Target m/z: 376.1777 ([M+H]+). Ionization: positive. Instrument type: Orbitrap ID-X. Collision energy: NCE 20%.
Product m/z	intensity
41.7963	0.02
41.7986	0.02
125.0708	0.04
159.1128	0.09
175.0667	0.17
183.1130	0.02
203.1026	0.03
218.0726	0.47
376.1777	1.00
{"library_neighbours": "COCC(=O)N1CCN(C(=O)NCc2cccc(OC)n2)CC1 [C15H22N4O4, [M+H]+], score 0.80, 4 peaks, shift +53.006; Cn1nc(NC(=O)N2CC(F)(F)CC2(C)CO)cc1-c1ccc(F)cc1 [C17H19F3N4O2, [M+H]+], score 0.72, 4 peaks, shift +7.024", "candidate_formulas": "C18H22FN5O3 (-0.7 ppm), C17H29NO6S (-3.0 ppm), C14H31Cl2N3O4 (+3.4 ppm), C13H31ClN3O5P (+3.8 ppm); 37 CHNOPSFCl formulas within 5 ppm", "formula": "C18H22FN5O3", "fragments": "218.0726 C11H9FN3O+, 175.0667 C10H8FN2+, 159.1128 C7H15N2O2+", "rdbe": "10", "smiles": "COCC(=O)N1CCN(C(=O)NCc2ccc(-n3ccnc3)c(F)c2)CC1"}
